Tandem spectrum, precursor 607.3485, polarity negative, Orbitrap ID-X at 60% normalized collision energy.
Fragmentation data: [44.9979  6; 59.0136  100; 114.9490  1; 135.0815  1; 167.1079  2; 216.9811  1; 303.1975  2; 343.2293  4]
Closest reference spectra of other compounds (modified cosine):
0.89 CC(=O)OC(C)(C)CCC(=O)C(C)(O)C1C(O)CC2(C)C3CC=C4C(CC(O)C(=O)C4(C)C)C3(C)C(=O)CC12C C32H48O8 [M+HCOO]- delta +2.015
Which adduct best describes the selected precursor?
[M+HCOO]-
Which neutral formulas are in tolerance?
C32H50O8 (-0.5 ppm), C27H50F4O7 (+1.8 ppm), C27H54Cl2F2N2O3 (+4.2 ppm), C28H49F3N4O2S (-4.5 ppm); 92 CHNOPSFCl formulas within 5 ppm
Formula:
C32H50O8
Report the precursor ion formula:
C33H51O10-
Q: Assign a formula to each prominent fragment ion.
343.2293 C22H31O3-; 59.0136 C2H3O2-; 44.9979 CHO2-
Biosynthetic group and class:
Terpenoids; Triterpenoids; Cucurbitane triterpenoids
Deduced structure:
CC(=O)OC(C)(C)CCC(=O)C(C)(O)C1C(O)CC2(C)C3CC=C4C(CC(O)C(O)C4(C)C)C3(C)C(=O)CC12C
What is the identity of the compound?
Cucurbitacin IIa
